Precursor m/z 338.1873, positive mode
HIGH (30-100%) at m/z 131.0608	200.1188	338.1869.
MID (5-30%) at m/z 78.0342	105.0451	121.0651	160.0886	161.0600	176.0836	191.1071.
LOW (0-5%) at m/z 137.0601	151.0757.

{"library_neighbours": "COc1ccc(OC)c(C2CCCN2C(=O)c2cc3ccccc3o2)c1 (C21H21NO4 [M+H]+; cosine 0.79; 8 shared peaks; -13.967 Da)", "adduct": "[M+H]+", "formula": "C20H23N3O2", "precursor_ion": "C20H24N3O2+", "smiles": "COc1ccc(C2CCCN2Cc2cn3ccccc3n2)c(OC)c1", "name": "2-(2,4-dimethoxyphenyl)-1-({imidazo[1,2-a]pyridin-2-yl}methyl)pyrrolidine", "instrument": "Bruker timsTOF Pro 2", "collision_energy": "stepped 20/40/60 eV", "ccs": "181.0"}
